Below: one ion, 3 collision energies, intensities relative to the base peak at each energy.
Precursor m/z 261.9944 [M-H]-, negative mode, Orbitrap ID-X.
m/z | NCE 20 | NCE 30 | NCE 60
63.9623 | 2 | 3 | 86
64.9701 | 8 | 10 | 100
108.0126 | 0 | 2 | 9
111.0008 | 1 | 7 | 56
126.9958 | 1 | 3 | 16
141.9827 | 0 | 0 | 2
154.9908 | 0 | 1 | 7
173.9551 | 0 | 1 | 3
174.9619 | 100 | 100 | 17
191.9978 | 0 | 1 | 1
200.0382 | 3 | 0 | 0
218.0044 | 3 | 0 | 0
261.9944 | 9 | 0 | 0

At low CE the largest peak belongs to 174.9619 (C6H4ClO2S-); by high CE, 64.9701 (HO2S-) is largest.
1. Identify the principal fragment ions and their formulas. 174.9619 C6H4ClO2S-, 126.9958 C6H4ClO-, 111.0008 C6H4Cl-, 64.9701 HO2S-, 63.9623 O2S-
2. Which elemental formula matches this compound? C9H10ClNO4S
3. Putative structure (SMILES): CN(C)S(=O)(=O)c1ccc(C(=O)O)cc1Cl
